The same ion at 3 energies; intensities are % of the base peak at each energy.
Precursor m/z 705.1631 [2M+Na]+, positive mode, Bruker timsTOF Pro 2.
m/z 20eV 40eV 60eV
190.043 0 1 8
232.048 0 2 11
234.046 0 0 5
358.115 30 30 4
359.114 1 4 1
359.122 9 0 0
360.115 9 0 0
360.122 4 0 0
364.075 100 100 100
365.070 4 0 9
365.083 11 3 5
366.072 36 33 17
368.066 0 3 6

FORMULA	C16H20ClNO3S
SMILES	O=C(CS(=O)(=O)C1CCCC1)NC1CCc2cc(Cl)ccc21
